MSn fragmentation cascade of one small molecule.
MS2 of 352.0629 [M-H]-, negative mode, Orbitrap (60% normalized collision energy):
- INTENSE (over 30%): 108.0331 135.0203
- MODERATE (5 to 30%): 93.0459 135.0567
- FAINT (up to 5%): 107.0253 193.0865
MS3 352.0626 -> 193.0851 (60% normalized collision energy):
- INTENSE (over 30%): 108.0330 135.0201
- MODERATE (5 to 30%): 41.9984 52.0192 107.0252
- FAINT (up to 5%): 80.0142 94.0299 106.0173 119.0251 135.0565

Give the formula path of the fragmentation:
C16H16Cl2N3O2- -(C7H5Cl2)-> C9H11N3O2-
1. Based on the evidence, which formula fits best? C16H17Cl2N3O2
2. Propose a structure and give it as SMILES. CC(N)CC(=O)Nc1ccc(=O)n(Cc2ccc(Cl)c(Cl)c2)c1
